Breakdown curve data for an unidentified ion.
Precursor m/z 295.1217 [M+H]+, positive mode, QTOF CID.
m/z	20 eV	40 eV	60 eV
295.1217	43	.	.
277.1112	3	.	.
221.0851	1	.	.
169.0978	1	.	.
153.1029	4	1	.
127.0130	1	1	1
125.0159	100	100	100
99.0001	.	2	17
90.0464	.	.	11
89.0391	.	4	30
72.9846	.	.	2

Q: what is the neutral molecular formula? C15H19ClN2O2
Give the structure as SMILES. c1cc(Cl)ccc1COCC(O)Cn1nc(C)cc1C
